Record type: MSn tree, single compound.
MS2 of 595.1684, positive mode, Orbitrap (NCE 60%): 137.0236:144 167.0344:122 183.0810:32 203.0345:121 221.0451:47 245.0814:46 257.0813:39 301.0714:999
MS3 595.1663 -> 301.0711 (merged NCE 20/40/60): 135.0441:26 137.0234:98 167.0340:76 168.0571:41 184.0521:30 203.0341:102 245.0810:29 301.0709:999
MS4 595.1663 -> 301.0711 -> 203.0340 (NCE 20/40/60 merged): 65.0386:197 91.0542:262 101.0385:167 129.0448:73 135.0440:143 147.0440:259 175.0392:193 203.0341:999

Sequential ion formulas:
C27H31O15+ -(C11H18O9)-> C16H13O6+ -(C5H6O2)-> C11H7O4+
1. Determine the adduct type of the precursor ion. [M+H]+
2. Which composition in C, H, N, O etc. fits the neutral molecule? C27H30O15
3. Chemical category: Phenylpropanoids and polyketides > Coumarins and derivatives > Coumarin glycosides
4. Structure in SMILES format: COc1cc(OC2OC(COC3OCC(O)(CO)C3O)C(O)C(O)C2O)c2c(-c3ccc(O)c(O)c3)cc(=O)oc2c1
5. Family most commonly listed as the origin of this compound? Rubiaceae
